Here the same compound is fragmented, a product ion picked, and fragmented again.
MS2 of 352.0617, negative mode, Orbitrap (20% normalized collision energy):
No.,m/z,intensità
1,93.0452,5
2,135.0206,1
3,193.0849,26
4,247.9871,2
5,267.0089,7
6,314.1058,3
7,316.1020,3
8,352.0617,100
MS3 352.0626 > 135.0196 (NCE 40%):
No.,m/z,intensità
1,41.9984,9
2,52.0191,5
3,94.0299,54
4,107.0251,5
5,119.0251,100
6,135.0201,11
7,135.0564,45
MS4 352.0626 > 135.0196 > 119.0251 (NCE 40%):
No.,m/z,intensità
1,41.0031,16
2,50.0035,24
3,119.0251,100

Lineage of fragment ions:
C16H16Cl2N3O2- -(C10H13Cl2N)-> C6H3N2O2- -(O)-> C6H3N2O-
1. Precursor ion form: [M-H]-
2. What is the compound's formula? C16H17Cl2N3O2
3. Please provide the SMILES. CC(N)CC(=O)Nc1ccc(=O)n(Cc2ccc(Cl)c(Cl)c2)c1
